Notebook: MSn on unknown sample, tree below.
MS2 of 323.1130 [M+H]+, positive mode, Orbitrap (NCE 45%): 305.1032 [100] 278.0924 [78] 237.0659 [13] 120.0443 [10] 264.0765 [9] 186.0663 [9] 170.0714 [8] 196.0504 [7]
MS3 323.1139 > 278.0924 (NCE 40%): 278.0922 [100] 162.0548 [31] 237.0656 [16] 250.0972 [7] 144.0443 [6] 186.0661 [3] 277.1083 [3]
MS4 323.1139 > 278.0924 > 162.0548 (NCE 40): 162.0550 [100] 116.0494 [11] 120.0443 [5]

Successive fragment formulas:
C17H15N4O3+ -(CH3NO)-> C16H12N3O2+
Formula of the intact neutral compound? C17H14N4O3. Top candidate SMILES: O=C(O)c1ccccc1Nc1ccnc(Nc2cccc(O)c2)n1. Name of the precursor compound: 4-anilinopyrimidine 8c.
